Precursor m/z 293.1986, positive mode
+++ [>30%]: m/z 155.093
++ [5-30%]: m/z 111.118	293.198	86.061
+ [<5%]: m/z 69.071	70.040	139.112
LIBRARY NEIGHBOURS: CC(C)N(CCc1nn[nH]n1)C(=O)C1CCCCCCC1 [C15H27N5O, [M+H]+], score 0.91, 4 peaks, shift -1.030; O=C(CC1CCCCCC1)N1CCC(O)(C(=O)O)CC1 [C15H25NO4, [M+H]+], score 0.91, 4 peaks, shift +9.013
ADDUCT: [M+H]+
FORMULA: C15H24N4O2
FRAGMENTS: 155.093 C6H11N4O+; 111.118 C8H15+; 86.061 C4H8NO+; 69.071 C5H9+
SMILES: O=C(C1CCCCCCC1)N1CCOCC1c1nc[nH]n1
INSTRUMENT: Bruker timsTOF Pro 2
COLLISION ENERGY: 20 eV
